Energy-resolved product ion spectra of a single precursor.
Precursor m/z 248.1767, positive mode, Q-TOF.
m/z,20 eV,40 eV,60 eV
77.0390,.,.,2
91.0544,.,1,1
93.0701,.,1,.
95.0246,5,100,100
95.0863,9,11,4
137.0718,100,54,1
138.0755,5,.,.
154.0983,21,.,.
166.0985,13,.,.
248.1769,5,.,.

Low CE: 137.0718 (C7H9N2O+) most intense. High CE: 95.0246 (C4H3N2O+) most intense.
Precursor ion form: [M+H-H2O]+. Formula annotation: C14H23N3O2. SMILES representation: CC(C)n1ccc(C(=O)NCC2(O)CCCC2C)n1.
